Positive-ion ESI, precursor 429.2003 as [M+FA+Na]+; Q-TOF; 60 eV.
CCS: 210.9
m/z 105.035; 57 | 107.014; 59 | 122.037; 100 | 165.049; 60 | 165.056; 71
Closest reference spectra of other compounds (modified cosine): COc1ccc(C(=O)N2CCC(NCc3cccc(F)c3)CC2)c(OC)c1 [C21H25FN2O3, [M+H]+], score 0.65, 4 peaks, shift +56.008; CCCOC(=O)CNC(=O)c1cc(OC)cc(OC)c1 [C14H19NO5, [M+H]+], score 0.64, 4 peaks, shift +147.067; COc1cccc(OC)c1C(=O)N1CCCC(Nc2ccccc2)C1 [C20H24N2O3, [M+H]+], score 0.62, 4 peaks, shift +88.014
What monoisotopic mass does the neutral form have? 360.2049
Assigned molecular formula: C20H28N2O4
Structure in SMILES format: COc1ccc(C(=O)N2CCC(NC(=O)C(C)C3CC3)CC2)cc1OC
